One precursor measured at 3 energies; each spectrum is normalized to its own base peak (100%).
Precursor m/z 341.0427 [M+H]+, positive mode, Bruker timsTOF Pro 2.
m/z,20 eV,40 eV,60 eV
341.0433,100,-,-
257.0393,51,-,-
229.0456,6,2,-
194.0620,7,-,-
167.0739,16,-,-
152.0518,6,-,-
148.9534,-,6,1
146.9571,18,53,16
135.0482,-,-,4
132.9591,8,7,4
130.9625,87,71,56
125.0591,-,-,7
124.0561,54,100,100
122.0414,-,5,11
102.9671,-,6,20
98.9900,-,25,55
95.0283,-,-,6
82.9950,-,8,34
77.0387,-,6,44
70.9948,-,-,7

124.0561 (C7H7FN+) becomes the base peak at high energy, while 341.0433 (C14H14FN2O3S2+) holds that role at low energy.
Formula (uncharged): C14H13FN2O3S2
What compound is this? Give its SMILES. O=C1C(NS(=O)(=O)c2cccs2)CCN1c1ccccc1F
